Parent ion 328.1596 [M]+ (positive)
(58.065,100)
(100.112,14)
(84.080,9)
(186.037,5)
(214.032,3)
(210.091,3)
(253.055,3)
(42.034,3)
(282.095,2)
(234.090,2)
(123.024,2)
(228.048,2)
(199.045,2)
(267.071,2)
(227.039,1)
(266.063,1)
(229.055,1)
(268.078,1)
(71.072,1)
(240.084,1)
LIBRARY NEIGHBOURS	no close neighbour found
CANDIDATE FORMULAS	C14H24F4N2S (+1.6 ppm), C19H24N2OS (-2.4 ppm), C10H23F2N6O2P (+4.1 ppm), C19H21FN2O2 (+4.4 ppm); 22 CHNOPSFCl formulas within 5 ppm
FORMULA	C19H24N2OS
FRAGMENTS	100.112 C6H14N+, 84.080 C5H10N+, 58.065 C3H8N+
CLASS	Phenothiazines
SMILES	COc1ccc2c(c1)N(CC(C)CN(C)C)c1ccccc1S2
NAME	Levomepromazine
INSTRUMENT	Orbitrap ID-X
COLLISION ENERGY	60% (normalized)
